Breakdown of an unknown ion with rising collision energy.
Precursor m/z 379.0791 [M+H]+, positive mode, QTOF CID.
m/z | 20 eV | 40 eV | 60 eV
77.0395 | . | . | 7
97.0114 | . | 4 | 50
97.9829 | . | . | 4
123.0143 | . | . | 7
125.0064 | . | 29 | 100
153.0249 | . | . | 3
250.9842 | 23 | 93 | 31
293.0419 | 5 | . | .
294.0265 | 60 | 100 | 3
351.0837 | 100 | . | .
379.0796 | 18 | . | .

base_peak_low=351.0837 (C16H19N2O3S2+); base_peak_high=125.0064 (C6H5OS+)
Formula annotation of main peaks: 351.0837 C16H19N2O3S2+, 294.0265 C13H12NO3S2+, 250.9842 C11H7O3S2+, 125.0064 C6H5OS+, 97.0114 C5H5S+. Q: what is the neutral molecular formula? C17H18N2O4S2. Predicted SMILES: CC1(C)C(=O)NCCN1C(=O)c1ccc(S(=O)(=O)c2ccccc2)s1.
